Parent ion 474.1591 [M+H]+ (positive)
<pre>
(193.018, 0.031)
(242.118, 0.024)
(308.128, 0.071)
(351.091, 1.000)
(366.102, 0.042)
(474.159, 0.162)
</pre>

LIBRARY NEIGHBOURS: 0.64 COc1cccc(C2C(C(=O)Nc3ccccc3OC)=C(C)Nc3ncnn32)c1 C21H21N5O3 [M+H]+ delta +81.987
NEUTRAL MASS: 473.1522
FORMULA: C25H23N5O3S
FRAGMENTS: 366.102 C18H16N5O2S+, 351.091 C18H15N4O2S+, 308.128 C19H18NO3+
SMILES: COc1ccc(NC(=O)C2=C(C)Nc3nc(-c4cccs4)nn3C2c2ccccc2OC)cc1
INSTRUMENT: Orbitrap ID-X
COLLISION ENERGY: NCE 20%
